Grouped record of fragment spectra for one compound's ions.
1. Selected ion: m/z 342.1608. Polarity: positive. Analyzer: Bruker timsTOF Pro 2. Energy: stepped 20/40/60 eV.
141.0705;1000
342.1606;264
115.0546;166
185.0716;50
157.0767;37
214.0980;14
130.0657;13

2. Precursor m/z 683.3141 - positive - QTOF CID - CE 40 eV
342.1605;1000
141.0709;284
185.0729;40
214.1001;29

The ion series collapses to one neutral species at 341.1535 from 342.1608 as [M+H]+; 341.1534 from 683.3141 as [2M+H]+.
- Assigned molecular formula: C22H19N3O
- Main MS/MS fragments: from the [2M+H]+ precursor, 342.1605 C22H20N3O+, 185.0729 C11H9N2O+, 141.0709 C11H9+
- SMILES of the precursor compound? O=C(Cc1ccc(-n2cccn2)cc1)NCc1ccc2ccccc2c1
